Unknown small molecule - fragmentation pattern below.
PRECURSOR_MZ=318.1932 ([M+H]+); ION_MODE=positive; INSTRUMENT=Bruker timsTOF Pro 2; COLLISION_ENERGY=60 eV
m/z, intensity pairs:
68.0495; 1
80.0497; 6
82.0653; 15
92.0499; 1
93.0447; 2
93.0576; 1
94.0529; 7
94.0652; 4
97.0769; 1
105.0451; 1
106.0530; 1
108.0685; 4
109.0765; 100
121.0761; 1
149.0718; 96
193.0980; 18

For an [M+H]+ ion, the uncharged species has mass 318.1932 - 1.0073 = 317.1859 Da.
Taking C16H23N5O2 from the 15 candidates at 10 ppm (+2.4 ppm error, RDBE 8).
Explaining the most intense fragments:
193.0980 C10H13N2O2+, loss of C6H11N3
149.0718 C8H9N2O+, loss of C8H15N3O
109.0765 C6H9N2+, loss of C10H15N3O2
108.0685 C6H8N2+, loss of C10H16N3O2
94.0652 C6H8N+, loss of C10H16N4O2
94.0529 C5H6N2+, loss of C11H18N3O2
80.0497 C5H6N+, loss of C11H18N4O2
Each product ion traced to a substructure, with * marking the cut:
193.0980 *C(=O)c1nn(C)c2c1CC(C)OC2C
109.0765 *Cc1c[nH]c(CC)n1
108.0685 *Cc1c[nH]c(CC)n1
94.0529 *c1c[nH]c(CC)n1
Assigned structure CCc1nc(CNC(=O)c2nn(C)c3c2CC(C)OC3C)c[nH]1; molecular formula C16H23N5O2.
